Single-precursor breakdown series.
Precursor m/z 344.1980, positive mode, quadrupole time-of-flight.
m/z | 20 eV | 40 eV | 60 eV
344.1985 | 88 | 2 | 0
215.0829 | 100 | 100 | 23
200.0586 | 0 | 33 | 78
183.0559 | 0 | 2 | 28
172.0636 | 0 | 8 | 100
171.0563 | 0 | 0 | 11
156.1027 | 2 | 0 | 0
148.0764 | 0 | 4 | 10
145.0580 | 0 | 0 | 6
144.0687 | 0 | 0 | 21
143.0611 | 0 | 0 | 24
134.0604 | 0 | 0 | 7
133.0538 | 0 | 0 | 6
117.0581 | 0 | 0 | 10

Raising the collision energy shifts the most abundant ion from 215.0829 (C12H11N2O2+) to 172.0636 (C10H8N2O+).
ADDUCT	[M+H]+
FORMULA	C19H25N3O3
SMILES	c1cccc(OC)c1-n1ncc(C(=O)N2CCC(C)C(OC)C2)c1C
